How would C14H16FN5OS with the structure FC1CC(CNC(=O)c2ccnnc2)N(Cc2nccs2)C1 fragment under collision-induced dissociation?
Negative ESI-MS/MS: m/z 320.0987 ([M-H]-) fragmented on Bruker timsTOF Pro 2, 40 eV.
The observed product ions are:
short (<5%) at m/z 220.0522, 300.0949, 148.0504.
medium (5-30%) at m/z 122.0335.
tall (>30%) at m/z 79.0300, 135.0431.
Ion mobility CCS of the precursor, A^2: 175.1
